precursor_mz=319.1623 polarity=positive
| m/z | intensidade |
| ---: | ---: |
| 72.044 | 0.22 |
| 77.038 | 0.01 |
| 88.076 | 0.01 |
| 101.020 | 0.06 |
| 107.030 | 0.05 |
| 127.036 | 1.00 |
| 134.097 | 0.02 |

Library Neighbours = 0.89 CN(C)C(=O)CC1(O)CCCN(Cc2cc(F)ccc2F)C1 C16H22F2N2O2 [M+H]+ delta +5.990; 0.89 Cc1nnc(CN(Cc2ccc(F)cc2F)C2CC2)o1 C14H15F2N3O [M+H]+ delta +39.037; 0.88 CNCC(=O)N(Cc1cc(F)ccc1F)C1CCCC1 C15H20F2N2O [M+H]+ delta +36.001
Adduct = [M+H]+
Neutral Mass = 318.1544
Formula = C18H20F2N2O
Rdbe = 9
Smiles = CN(C)C(=O)CC(NCc1cc(F)cc(F)c1)c1ccccc1
Name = 3-{[(3,5-difluorophenyl)methyl]amino}-N,N-dimethyl-3-phenylpropanamide
Instrument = Bruker timsTOF Pro 2
Collision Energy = 60 eV
Ccs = 176.7
